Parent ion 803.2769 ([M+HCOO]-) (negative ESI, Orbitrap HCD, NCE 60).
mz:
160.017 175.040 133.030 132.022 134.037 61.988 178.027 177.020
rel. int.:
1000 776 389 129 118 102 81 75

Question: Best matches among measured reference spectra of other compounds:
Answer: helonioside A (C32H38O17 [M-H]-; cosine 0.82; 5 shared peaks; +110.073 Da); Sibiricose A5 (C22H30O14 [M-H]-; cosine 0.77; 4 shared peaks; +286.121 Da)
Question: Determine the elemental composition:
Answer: C38H46O16
Question: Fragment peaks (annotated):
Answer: 178.027 C9H6O4-; 177.020 C9H5O4-; 175.040 C10H7O3-; 160.017 C9H4O3-; 134.037 C8H6O2-; 133.030 C8H5O2-; 132.022 C8H4O2-
Question: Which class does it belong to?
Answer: Organooxygen compounds / Carbohydrates and carbohydrate conjugates
Question: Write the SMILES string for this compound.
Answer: COc1cc(C=CC(=O)OC2CC(OC(C)=O)C(OC(C)=O)C3C2CCC2C(=O)OC(c4ccoc4)CC23C)ccc1OC1OC(CO)C(O)C(O)C1O
